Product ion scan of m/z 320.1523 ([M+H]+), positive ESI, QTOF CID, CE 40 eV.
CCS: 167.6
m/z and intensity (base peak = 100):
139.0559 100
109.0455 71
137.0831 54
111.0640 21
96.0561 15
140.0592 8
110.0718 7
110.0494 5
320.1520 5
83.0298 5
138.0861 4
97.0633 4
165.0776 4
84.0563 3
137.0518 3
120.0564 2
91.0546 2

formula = C15H18FN5O2
smiles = COc1ccc(F)cc1CNC(=O)C1Cn2c(C)nnc2CN1
name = N-[(5-fluoro-2-methoxyphenyl)methyl]-3-methyl-5H,6H,7H,8H-[1,2,4]triazolo[4,3-a]pyrazine-6-carboxamide
